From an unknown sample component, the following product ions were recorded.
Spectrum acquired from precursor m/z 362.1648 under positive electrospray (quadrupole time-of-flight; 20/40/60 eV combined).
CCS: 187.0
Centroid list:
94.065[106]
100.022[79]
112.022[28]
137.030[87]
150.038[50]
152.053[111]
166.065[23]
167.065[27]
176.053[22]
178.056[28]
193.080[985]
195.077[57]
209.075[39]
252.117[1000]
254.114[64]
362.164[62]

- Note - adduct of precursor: [M+H]+
- What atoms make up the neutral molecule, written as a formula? C17H23N5O2S
- Write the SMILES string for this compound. CC(=O)NC1(c2nc(C)cs2)CCN(C(C)c2nc(C3CC3)no2)C1
